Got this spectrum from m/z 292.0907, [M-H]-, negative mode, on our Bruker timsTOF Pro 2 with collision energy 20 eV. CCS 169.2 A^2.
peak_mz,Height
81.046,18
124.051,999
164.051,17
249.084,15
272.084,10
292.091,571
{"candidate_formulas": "C14H13F2N3O2 (+1.3 ppm), C13H18ClF2NO2 (-4.9 ppm), C11H20ClN3O2S (+5.1 ppm), C12H12F5N3 (+9.7 ppm); 34 CHNOPSFCl formulas within 10 ppm", "formula": "C14H13F2N3O2", "smiles": "Cc1cc(NC(=O)CCc2cc(F)ccc2F)nc(=O)[nH]1", "name": "3-(2,5-difluorophenyl)-N-(6-methyl-2-oxo-1,2-dihydropyrimidin-4-yl)propanamide"}
